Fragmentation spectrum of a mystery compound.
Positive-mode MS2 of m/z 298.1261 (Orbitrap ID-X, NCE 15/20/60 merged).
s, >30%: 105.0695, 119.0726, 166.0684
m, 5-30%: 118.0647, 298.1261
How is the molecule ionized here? [M+H-H2O]+. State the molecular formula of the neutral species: C18H21NO2S. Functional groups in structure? amide, alcohol, thioether, benzene ring. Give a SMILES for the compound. CSc1ccc(C(O)CNC(=O)Cc2cccc(C)c2)cc1.
